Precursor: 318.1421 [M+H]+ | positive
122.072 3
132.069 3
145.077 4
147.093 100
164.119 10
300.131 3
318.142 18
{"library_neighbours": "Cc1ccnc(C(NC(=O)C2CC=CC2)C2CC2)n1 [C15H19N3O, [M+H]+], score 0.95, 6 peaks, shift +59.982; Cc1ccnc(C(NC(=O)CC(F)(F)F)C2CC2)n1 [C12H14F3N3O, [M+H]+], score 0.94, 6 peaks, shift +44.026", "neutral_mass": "317.1340", "formula": "C17H17F2N3O", "fragments": "300.131 C17H16F2N3+", "neutral_losses": "H2O (water) to 300.131", "smiles": "C(=O)(Cc1ccc(F)c(F)c1)NC(c1nccc(C)n1)C1CC1", "instrument": "Bruker timsTOF Pro 2", "collision_energy": "20 eV", "ccs": "173.8"}
